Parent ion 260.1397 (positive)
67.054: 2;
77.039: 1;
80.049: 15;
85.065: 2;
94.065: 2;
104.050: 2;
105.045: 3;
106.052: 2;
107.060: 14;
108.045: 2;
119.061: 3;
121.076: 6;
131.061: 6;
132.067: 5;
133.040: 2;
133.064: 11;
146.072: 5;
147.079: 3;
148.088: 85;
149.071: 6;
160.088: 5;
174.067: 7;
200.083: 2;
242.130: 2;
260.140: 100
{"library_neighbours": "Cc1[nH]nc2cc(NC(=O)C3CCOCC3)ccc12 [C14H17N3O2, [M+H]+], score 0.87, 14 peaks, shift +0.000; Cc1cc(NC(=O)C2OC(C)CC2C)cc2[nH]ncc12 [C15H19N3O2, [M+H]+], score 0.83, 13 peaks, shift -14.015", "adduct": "[M+H]+", "formula": "C14H17N3O2", "fragments": "174.067 C9H8N3O+, 148.088 C8H10N3+, 80.049 C5H6N+", "smiles": "Cc1n[nH]c2cc(NC(=O)C3CCCOC3)ccc12", "instrument": "Bruker timsTOF Pro 2", "collision_energy": "stepped 20/40/60 eV", "ccs": "165.0"}
